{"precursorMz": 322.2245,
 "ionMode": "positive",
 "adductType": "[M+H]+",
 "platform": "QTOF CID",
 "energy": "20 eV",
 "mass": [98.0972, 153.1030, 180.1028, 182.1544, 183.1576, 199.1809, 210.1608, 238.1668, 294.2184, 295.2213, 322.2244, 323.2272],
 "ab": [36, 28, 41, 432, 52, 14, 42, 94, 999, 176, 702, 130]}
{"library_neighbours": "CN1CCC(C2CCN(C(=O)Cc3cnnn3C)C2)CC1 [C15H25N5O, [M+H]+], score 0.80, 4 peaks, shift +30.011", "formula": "C16H27N5O2", "smiles": "CC1CN(C(=O)C(C)(C)C)CC(C)N1C(=O)Cc1cnnn1C", "name": "1-{3,5-dimethyl-4-[2-(1-methyl-1H-1,2,3-triazol-5-yl)acetyl]piperazin-1-yl}-2,2-dimethylpropan-1-one"}
